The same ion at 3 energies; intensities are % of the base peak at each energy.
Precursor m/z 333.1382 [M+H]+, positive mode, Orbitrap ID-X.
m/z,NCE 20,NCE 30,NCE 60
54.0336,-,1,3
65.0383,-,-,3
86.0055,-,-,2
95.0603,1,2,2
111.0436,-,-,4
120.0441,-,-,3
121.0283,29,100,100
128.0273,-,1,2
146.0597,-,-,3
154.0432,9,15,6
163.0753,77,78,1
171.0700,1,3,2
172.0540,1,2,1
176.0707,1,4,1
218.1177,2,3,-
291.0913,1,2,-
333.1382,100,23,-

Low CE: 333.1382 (C16H21N4O2S+) most intense. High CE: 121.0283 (C7H5O2+) most intense.
Fragments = 163.0753 C10H11O2+; 154.0432 C6H8N3S+; 121.0283 C7H5O2+
Formula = C16H20N4O2S
Smiles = Cc1nnc(N2CC(NC(=O)c3ccc(OC(C)C)cc3)C2)s1
